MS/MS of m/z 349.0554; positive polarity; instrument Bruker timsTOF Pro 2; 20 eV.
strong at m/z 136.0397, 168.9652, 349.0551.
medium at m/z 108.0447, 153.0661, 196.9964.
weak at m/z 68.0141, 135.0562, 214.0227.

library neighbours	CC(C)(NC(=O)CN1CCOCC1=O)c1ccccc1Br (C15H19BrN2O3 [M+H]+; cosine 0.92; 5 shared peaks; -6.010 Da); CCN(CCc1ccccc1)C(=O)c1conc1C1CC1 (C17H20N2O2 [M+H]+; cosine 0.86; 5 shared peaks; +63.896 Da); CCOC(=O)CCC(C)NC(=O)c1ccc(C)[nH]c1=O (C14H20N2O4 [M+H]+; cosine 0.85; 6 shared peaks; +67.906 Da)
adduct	[M+H]+
neutral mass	348.0473
formula	C16H17BrN2O2
smiles	CC(Cc1ccccc1Br)NC(=O)c1conc1C1CC1
name	N-[1-(2-bromophenyl)propan-2-yl]-3-cyclopropyl-1,2-oxazole-4-carboxamide
